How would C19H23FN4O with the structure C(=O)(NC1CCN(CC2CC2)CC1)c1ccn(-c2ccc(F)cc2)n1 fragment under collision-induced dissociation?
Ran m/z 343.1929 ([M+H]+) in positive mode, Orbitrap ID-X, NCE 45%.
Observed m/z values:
strong (>30%): 138.1274 [C9H16N+] 84.0804 [C5H10N+] 55.0540 [C4H7+]
medium (5-30%): 189.0455 [C10H6FN2O+] 207.0564 110.0962 [C7H12N+] 56.0493 [C3H6N+] 188.0616 [C10H7FN3+] 272.1198 [C15H15FN3O+] 67.0539 [C5H7+]
weak (<5%): 136.1117 [C9H14N+] 82.0648 [C5H8N+]
